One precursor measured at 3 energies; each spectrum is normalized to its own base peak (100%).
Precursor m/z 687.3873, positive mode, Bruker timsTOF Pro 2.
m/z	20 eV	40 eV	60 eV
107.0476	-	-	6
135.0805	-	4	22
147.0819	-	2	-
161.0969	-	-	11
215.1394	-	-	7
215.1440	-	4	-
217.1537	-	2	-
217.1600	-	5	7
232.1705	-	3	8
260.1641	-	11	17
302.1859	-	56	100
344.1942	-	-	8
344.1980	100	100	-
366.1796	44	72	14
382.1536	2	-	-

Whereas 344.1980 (C19H26N3O3+) is the most intense fragment under gentle conditions, 302.1859 (C17H24N3O2+) prevails under harsh ones.
adduct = [2M+H]+
fragments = 344.1980 C19H26N3O3+; 302.1859 C17H24N3O2+; 260.1641 C16H22NO2+; 161.0969 C11H13O+; 135.0805 C9H11O+
formula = C19H25N3O3
smiles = CCOc1ccc(CCC2CCN(C(=O)c3noc(C)n3)CC2)cc1
